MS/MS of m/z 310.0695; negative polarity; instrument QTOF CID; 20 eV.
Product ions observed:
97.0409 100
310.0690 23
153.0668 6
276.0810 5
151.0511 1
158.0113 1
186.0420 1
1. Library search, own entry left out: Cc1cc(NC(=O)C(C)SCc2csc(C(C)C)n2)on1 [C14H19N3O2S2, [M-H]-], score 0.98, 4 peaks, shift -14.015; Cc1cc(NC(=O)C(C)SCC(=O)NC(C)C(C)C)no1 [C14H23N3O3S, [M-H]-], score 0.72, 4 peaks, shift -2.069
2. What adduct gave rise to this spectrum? [M-H]-
3. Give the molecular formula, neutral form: C13H17N3O2S2
4. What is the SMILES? n1oc(NC(=O)C(C)SCc2csc(CC)n2)cc1C
5. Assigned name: 2-{[(2-ethyl-1,3-thiazol-4-yl)methyl]sulfanyl}-N-(3-methyl-1,2-oxazol-5-yl)propanamide
